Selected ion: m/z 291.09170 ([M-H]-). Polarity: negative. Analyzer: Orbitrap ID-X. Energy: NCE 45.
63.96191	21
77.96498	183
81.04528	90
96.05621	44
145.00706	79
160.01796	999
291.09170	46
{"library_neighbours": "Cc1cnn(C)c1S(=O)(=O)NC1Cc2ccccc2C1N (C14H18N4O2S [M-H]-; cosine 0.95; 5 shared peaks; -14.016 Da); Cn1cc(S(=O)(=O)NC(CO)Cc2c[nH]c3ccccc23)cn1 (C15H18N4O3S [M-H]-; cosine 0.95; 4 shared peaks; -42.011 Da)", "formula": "C13H16N4O2S", "smiles": "Cn1nccc1S(=O)(=O)NC1Cc2ccccc2C1N"}
